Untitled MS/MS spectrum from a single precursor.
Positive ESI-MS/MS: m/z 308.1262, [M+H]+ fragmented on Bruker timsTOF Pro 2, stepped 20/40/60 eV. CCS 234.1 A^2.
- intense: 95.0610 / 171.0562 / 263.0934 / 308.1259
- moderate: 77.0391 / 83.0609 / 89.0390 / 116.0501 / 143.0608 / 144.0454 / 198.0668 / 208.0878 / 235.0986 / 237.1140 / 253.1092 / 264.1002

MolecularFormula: C15H13N7O. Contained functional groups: benzene ring, imidazole, pyrazole. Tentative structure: Cn1ccnc1Cn1nnc2c(cnn2-c2ccccc2)c1=O.
